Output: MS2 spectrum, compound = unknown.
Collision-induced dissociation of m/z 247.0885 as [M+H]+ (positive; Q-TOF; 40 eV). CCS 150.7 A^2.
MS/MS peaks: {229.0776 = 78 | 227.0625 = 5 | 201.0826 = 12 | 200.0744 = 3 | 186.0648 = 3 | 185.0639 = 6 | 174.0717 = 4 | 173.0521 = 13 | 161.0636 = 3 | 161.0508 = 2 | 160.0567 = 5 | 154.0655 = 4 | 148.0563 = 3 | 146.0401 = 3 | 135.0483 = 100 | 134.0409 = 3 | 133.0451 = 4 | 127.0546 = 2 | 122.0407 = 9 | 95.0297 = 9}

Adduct [M+H]+ -> M = 247.0885 - 1.0073 = 246.0812 Da
20 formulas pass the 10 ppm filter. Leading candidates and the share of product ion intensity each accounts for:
C10H12F2N2O3 -1.5 ppm, 88%
C13H11FN2O2 +3.1 ppm, 97%
C6H8F2N8O +9.4 ppm, 90%
m/z 201.0826 cannot arise from C6H8F2N8O, but from C13H11FN2O2 it is readily C12H10FN2+.
Taking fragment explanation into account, C13H11FN2O2 ranks highest (+3.1 ppm; RDBE 9).
Fragment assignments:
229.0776 C13H10FN2O+, loss of water (H2O)
201.0826 C12H10FN2+, loss of formic acid (or H2O + CO) (CH2O2)
185.0639 C12H8FN+, loss of CH4NO2
173.0521 C10H6FN2+, loss of C3H6O2
95.0297 C6H4F+, loss of C7H8N2O2
Rough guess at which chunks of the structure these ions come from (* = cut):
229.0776 *C(=O)c1nn(-c2ccccc2F)c2c1CCC2
201.0826 *c1nn(-c2ccccc2F)c2c1CCC2
95.0297 *c1ccccc1F
Assigned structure O=C(O)c1nn(-c2ccccc2F)c2c1CCC2; molecular formula C13H11FN2O2.
